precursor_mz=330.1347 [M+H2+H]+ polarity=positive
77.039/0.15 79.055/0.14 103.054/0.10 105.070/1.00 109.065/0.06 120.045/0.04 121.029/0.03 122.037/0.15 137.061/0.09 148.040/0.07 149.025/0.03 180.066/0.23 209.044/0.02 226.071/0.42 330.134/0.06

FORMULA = C16H14FN5O2
SMILES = Cn1nc(C(=O)N2CC(c3ccccc3F)C2)c2nc[nH]c(=O)c21
INSTRUMENT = Bruker timsTOF Pro 2
COLLISION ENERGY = stepped 20/40/60 eV
CCS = 180.0
